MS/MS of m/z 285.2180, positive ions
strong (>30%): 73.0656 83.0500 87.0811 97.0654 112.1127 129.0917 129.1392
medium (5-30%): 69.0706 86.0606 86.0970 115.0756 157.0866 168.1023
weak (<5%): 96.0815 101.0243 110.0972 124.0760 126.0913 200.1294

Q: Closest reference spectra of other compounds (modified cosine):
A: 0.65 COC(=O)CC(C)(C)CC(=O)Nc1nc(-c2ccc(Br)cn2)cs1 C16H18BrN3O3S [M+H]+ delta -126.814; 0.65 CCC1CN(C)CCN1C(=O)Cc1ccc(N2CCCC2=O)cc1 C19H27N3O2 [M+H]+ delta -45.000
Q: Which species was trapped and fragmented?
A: [M+H]+
Q: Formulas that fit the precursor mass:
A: C15H28N2O3 (+2.6 ppm), C13H25FN6 (-6.2 ppm), C15H28F4 (-7.0 ppm), C8H25FN8O2 (+8.0 ppm)
Q: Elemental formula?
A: C15H28N2O3
Q: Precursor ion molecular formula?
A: C15H29N2O3+
Q: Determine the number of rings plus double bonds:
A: 3
Q: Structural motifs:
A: ester, amide, methoxy, tertiary amine, piperazine
Q: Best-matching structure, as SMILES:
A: COC(=O)CC(C)(C)CC(=O)N1CCN(C)CC1(C)C
Q: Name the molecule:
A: methyl 3,3-dimethyl-5-oxo-5-(2,2,4-trimethylpiperazin-1-yl)pentanoate
Q: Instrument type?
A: Bruker timsTOF Pro 2
Q: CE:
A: 40 eV
Q: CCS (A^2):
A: 162.3
